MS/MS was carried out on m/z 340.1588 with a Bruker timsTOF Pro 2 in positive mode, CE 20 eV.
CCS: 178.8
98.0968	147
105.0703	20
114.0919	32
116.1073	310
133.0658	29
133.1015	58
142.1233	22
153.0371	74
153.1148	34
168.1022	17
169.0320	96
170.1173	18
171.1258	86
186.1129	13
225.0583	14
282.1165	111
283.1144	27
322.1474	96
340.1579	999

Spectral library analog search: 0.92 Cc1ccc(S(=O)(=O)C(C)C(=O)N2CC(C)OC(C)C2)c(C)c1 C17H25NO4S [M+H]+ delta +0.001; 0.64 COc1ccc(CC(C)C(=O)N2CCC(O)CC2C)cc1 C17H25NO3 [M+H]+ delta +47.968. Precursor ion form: [M+H]+. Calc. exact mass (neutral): 339.1504. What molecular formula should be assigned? C17H25NO4S. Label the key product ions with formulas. 322.1474 C17H24NO3S+, 282.1165 C14H20NO3S+, 169.0320 C8H9O2S+, 116.1073 C6H14NO+, 98.0968 C6H12N+. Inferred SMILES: Cc1ccc(S(=O)(=O)C(C)C(=O)N2CC(C)OC(C)C2)cc1C.
